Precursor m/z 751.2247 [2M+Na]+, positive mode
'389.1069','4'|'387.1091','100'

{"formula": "C18H21ClN2O4", "precursor_ion": "C36H42Cl2N4NaO8+", "rdbe": "9", "instrument": "Bruker timsTOF Pro 2", "collision_energy": "40 eV", "ccs": "264.9"}
